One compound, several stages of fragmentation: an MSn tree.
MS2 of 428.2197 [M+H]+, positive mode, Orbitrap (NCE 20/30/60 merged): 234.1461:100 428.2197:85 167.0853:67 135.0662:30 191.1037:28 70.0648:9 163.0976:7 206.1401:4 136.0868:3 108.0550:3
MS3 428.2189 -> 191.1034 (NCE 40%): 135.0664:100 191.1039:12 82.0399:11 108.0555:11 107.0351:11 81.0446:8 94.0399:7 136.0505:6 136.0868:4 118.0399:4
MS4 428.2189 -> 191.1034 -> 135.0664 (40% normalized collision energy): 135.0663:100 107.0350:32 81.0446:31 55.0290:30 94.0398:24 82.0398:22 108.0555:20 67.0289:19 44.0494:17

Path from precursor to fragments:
C24H26N7O+ -(C16H15NO)-> C8H11N6+ -(C2H4N2)-> C6H7N4+
Question: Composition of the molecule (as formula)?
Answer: C24H25N7O
Question: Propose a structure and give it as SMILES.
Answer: CCn1nnc2c(N3CCN(C(=O)Cc4ccc(-c5ccccc5)cc4)CC3)ncnc21
